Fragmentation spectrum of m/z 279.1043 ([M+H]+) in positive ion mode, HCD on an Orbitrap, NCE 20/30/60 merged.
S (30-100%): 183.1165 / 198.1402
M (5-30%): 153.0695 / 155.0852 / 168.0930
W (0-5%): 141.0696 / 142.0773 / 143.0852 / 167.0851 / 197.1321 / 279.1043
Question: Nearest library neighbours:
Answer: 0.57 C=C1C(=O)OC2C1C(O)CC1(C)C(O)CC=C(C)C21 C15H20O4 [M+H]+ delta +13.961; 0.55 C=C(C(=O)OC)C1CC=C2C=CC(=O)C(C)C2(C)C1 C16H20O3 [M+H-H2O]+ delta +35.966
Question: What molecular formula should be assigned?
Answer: C15H18O3S
Question: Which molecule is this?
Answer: Gualenic acid
Question: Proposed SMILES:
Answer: Cc1cc(S(=O)(=O)O)c2c(C)ccc(C(C)C)cc1-2
